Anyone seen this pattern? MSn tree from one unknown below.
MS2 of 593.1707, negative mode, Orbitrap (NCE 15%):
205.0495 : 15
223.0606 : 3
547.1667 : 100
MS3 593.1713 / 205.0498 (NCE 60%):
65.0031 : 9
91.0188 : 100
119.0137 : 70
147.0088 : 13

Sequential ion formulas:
C24H33O17-, minus C13H24O13 gives C11H9O4-
Question: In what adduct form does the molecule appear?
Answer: [M+HCOO]-
Question: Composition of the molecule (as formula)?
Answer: C23H32O15
Question: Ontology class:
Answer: Hydroxycinnamic acids and derivatives
Question: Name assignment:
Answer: Sibiricose A6
Question: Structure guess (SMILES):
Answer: COc1cc(C=CC(=O)OC2C(O)C(CO)OC2(CO)OC2OC(CO)C(O)C(O)C2O)cc(OC)c1O
Question: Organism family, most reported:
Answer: Polygalaceae
